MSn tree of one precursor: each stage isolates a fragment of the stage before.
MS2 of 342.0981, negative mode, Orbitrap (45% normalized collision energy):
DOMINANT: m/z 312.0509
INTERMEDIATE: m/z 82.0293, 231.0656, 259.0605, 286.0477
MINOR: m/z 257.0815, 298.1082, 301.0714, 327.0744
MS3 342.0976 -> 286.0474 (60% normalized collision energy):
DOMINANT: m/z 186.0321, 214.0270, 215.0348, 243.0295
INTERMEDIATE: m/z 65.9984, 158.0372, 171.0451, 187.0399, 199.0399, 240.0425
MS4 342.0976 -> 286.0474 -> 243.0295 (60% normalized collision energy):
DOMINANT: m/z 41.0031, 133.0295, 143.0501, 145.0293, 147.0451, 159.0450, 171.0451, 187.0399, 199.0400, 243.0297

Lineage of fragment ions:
C18H16NO6- -(C3H6N)-> C15H10O6- -(C2H3O)-> C13H7O5-
Q: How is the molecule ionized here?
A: [M-H]-
Q: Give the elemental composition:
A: C18H17NO6
Q: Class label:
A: Benzene and substituted derivatives
Q: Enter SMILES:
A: CC(=O)c1c(O)c(C)c(O)c2c1OC1=CC(=O)C(=C(C)N)C(=O)C12C
Q: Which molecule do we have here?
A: Usenamine A
Q: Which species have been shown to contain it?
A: Dolichousnea longissima
